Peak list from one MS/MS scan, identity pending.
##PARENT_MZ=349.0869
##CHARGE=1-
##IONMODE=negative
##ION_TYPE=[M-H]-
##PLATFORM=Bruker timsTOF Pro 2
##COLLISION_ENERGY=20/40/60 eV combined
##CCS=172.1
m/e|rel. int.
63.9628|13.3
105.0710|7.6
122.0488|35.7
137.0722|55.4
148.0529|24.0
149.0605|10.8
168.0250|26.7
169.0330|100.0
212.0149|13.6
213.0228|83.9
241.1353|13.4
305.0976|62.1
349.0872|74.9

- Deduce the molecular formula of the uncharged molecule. C16H18N2O5S
- Elucidated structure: Cc1cc(S(=O)(=O)Nc2c(C)ccn(C)c2=O)cc(C(=O)O)c1C
